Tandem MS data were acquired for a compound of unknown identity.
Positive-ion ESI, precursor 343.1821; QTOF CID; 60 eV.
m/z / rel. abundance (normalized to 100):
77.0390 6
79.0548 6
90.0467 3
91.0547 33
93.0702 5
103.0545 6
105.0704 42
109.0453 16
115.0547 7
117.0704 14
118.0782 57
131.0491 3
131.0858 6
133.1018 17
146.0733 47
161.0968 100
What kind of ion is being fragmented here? [M+H]+
List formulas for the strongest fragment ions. 118.0782 C9H10+, 117.0704 C9H9+, 115.0547 C9H7+, 109.0453 C7H6F+, 91.0547 C7H7+
m/z 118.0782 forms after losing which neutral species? C11H14FN2O2
Suggest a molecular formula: C20H23FN2O2
2D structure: CC(C)(C)c1ccc(C(=O)NCC(=O)NCc2ccc(F)cc2)cc1
